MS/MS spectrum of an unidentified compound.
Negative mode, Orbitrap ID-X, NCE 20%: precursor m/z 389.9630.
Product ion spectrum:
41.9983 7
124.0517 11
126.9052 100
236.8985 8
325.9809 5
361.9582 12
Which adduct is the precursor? [M-H]-. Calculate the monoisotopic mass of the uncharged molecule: 390.9697. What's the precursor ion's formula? C11H10ClIN5O-. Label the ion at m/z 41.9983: CNO-. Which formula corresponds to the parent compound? C11H11ClIN5O. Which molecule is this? 2-chloro-5-iodo-N-(2-propyl-2H-tetrazol-5-yl)benzamide. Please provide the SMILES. CCCn1nnc(NC(=O)c2cc(I)ccc2Cl)n1.
